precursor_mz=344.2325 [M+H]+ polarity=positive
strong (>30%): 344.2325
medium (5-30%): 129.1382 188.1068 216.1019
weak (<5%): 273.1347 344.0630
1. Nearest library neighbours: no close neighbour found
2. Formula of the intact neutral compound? C20H29N3O2
3. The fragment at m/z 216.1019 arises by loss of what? C7H16N2
4. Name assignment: 3,3,5-TRIMETHYL-1-[2-OXO-2-(4-PROPYLPIPERAZIN-1-YL)ETHYL]-2,3-DIHYDRO-1H-INDOL-2-ONE
5. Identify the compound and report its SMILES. CCCN1CCN(C(=O)CN2C(=O)C(C)(C)c3cc(C)ccc32)CC1
6. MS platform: Orbitrap ID-X
7. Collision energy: 20% (normalized)
